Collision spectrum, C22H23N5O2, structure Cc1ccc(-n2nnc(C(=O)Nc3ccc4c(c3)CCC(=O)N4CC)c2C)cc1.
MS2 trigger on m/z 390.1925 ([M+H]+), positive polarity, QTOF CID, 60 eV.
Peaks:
91.0548 488 C7H7+
144.0807 885 C10H10N+
147.0557 622
171.0559 641 C10H7N2O+
172.0766 776 C11H10NO+
175.0874 463 C10H11N2O+
189.0663 999 C10H9N2O2+
217.0978 575 C12H13N2O2+
